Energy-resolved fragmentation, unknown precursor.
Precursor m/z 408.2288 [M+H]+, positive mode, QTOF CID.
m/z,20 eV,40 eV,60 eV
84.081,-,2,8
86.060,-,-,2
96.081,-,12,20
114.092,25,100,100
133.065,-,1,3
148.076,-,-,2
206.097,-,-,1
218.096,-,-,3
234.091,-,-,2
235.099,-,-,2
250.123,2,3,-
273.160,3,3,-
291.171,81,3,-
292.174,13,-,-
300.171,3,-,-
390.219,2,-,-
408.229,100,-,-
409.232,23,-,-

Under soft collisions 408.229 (C24H30N3O3+) leads; under hard collisions 114.092 (C6H12NO+) leads.
1. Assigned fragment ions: 291.171 C16H23N2O3+; 114.092 C6H12NO+; 96.081 C6H10N+
2. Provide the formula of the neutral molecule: C24H29N3O3
3. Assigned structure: COc1ccc(C(CNC(=O)CN2CCCC(O)C2)c2c[nH]c3ccccc23)cc1
4. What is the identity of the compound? 2-(3-hydroxypiperidin-1-yl)-N-[2-(1H-indol-3-yl)-2-(4-methoxyphenyl)ethyl]acetamide
